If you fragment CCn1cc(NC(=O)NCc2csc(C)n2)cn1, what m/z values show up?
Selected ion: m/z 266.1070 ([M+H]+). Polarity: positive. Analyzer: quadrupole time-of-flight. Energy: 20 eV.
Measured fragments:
112.0223  100 "C5H6NS+" | 112.0877  11 "C5H10N3+" | 129.0488  92 "C5H9N2S+" | 138.0669  8 "C6H8N3O+" | 155.0280  12 "C6H7N2OS+" | 266.1083  5 "C11H16N5OS+"
